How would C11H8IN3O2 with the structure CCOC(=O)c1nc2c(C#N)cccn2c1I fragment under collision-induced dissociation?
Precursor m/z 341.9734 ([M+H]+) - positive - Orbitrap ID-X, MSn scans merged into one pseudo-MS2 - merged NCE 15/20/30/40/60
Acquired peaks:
M/Z	Height	ion
87.0102	0.060
115.0289	0.065
121.0395	0.061
141.0320	0.279	C8H3N3+
159.0425	0.184	C8H5N3O+
267.9365	0.432	C8H3IN3+
313.9420	1.000	C9H5IN3O2+
341.9732	0.612	C11H9IN3O2+
